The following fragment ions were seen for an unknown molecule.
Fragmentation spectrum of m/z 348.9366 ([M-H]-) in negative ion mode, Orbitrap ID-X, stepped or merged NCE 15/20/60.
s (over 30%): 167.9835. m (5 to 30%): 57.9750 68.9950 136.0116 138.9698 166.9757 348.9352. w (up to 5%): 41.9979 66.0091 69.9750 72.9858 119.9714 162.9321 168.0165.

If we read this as [M-H]-, the neutral should be 348.9366 + 1.0073 = 349.9439 Da.
Elemental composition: C10H6BrF3N4S, -2.8 ppm, RDBE 8.
Consistent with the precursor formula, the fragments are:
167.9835 C3HF3N3S-, loss of C7H4BrN
136.0116 C3HF3N3-, loss of C7H4BrNS
68.9950 CF3-, loss of C9H5BrN4S
57.9750 CNS-, loss of C9H5BrF3N3
These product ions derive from FC(F)(F)c1nnc2n1NC(c1ccc(Br)cc1)S2, molecular formula C10H6BrF3N4S.
